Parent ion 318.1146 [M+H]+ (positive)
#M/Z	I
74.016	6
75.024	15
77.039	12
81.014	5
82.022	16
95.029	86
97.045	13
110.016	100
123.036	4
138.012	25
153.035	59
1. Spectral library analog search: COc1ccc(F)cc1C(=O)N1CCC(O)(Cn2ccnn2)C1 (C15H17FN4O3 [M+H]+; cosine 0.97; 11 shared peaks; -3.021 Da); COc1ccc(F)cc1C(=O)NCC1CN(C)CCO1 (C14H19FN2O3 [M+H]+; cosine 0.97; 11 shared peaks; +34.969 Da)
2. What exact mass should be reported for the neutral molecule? 317.1063
3. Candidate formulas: C17H16FNO4 (+3.1 ppm), C12H25ClFNOS2 (+7.3 ppm), C11H25FNO2PS2 (+7.8 ppm); 51 CHNOPSFCl formulas within 10 ppm
4. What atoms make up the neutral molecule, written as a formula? C17H16FNO4
5. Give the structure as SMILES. COC(=O)c1cc(C)cc(NC(=O)c2cc(F)ccc2OC)c1
6. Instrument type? Bruker timsTOF Pro 2
7. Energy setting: 60 eV
8. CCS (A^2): 177.6
